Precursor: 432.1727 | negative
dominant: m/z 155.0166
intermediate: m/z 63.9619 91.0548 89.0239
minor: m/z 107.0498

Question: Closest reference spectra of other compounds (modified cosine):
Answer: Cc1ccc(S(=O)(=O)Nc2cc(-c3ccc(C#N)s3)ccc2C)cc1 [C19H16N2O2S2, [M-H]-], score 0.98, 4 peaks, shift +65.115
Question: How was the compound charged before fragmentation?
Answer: [M+Cl]-
Question: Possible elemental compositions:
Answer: C19H31N3O4S (-0.6 ppm), C22H27F4NO (+1.1 ppm), C14H32ClN7O2S (+1.6 ppm), C14H26F3N7O3 (-4.1 ppm); 36 CHNOPSFCl formulas within 5 ppm
Question: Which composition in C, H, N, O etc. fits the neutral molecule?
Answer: C19H31N3O4S
Question: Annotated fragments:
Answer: 155.0166 C7H7O2S-; 107.0498 C7H7O-; 91.0548 C7H7-; 63.9619 O2S-
Question: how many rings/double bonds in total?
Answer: 6
Question: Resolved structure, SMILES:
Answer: O=S(=O)(NC(C(=O)NCC1(C)CCN(C)CC1)C(C)O)c1ccc(C)cc1
Question: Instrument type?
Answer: Orbitrap ID-X
Question: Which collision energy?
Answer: 60% (normalized)
